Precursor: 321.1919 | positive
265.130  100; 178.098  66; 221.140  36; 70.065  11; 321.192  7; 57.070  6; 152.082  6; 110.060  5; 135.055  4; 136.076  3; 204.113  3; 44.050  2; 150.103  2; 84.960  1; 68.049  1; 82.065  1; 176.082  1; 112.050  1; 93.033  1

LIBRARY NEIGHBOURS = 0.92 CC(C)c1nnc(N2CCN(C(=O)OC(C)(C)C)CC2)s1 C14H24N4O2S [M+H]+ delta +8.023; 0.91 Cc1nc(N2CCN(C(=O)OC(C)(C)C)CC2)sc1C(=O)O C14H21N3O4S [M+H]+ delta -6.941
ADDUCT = [M+H]+
FORMULA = C16H24N4O3
FRAGMENTS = 265.130 C12H17N4O3+, 221.140 C11H17N4O+, 178.098 C9H12N3O+
NEUTRAL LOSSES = C4H8 (butene) to 265.130, C5H8O2 (a Boc group, as isobutene + CO2) to 221.140
SMILES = CC(C)(C)OC(=O)N1CCN(c2nc(C3CC3)cc(=O)[nH]2)CC1
NAME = tert-butyl 4-(4-cyclopropyl-6-oxo-1,6-dihydropyrimidin-2-yl)piperazine-1-carboxylate
INSTRUMENT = Orbitrap ID-X
COLLISION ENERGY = merged NCE 15/20/60
